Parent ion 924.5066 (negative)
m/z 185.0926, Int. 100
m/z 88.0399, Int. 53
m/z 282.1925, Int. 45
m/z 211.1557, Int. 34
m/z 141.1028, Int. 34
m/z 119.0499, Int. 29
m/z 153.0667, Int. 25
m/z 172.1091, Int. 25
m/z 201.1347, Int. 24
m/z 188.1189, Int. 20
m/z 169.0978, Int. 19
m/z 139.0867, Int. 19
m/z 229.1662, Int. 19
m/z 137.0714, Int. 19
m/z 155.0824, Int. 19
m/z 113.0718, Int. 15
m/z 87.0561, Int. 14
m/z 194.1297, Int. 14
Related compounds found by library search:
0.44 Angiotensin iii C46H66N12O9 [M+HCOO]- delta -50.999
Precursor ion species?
[M-H]-
Formula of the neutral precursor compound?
C43H67N13O10
Assigned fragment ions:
185.0926 C8H13N2O3-, 169.0978 C8H13N2O2-, 141.1028 C7H13N2O-, 137.0714 C7H9N2O-, 88.0399 C3H6NO2-
Class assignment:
Organic Polymers > Polypeptides
Putative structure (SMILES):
O=C(C(Cc1cnc[nH]1)NC(=O)C(NC(=O)C(Cc1ccc(O)cc1)NC(=O)C(NC(=O)C(CCCN=C(N)N)NC(=O)CNC)C(C)C)C(C)CC)N1CCCC1C(=O)NC(C)C(=O)O
Instrument:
Orbitrap ID-X
Which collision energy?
NCE 60%
